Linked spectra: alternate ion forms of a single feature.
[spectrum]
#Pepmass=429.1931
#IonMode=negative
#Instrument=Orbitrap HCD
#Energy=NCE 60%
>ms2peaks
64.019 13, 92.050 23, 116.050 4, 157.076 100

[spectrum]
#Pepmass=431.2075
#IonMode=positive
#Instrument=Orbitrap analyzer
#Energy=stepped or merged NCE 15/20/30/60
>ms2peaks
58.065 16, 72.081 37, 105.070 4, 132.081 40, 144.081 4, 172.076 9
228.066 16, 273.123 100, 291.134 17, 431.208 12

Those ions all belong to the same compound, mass 430.2004 from 429.1931 as [M-H]-, 430.2002 from 431.2075 as [M+H]+.
formula: C25H26N4O3
fragments: from the [M+H]+ precursor, 273.123 C15H17N2O3+; 228.066 C13H10NO3+; 132.081 C9H10N+; 72.081 C4H10N+; 58.065 C3H8N+
smiles: Cc1c(C(O)=C2C(=O)C(=O)N(CCN(C)C)C2c2ccccc2)cnn1-c1ccccc1
